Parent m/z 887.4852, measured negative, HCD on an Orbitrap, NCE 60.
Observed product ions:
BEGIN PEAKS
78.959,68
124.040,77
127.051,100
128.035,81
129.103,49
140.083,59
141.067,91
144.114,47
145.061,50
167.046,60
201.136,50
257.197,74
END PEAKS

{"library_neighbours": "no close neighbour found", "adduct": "[M-H]-", "formula": "C38H68N10O14", "fragments": "145.061 C5H9N2O3-, 128.035 C5H6NO3-, 127.051 C5H7N2O2-", "smiles": "C(=O)(O)C(CCC(N)=O)NC(=O)C(NC(=O)C(CCC(=O)O)NC(=O)C(NC(=O)C(CCCCN)NC(=O)C(CCCCN)NC(=O)C(CC(C)C)NC(C)=O)C(C)O)C(C)O"}
